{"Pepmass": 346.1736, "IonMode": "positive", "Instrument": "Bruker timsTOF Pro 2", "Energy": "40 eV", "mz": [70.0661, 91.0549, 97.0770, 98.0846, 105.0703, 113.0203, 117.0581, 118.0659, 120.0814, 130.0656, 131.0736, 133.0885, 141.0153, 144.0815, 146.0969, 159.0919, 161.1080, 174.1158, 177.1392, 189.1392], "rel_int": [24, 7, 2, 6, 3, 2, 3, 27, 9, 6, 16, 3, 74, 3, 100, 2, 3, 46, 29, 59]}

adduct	[M+H]+
formula	C19H21F2N3O
smiles	CN1CCN(c2ccccc2CNC(=O)c2ccc(F)cc2F)CC1
